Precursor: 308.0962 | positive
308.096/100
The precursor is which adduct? [M+H]+. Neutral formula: C16H13N5S. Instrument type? Orbitrap ID-X. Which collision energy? NCE 20.
